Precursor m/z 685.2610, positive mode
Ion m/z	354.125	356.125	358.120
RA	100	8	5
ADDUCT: [2M+Na]+
NEUTRAL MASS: 331.1354
FORMULA: C17H21N3O2S
INSTRUMENT: Bruker timsTOF Pro 2
COLLISION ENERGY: 20 eV
CCS: 255.8
